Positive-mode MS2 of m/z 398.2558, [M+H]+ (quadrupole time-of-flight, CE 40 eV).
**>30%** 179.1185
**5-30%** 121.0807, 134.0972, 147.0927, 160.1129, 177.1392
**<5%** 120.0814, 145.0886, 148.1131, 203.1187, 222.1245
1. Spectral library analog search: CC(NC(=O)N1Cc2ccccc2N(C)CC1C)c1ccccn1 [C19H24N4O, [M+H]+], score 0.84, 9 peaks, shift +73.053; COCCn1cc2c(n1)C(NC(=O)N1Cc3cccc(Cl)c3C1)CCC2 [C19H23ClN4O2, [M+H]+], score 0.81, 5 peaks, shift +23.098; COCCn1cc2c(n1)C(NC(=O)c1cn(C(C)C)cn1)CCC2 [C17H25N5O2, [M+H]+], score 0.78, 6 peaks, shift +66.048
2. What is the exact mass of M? 397.2478
3. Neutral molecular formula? C22H31N5O2
4. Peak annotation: 179.1185 C10H15N2O+; 177.1392 C11H17N2+; 160.1129 C11H14N+; 147.0927 C9H11N2+; 134.0972 C9H12N+
5. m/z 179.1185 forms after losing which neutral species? C12H17N3O
6. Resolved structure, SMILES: COCCn1cc2c(n1)C(NC(=O)N1Cc3ccccc3N(C)CC1C)CCC2
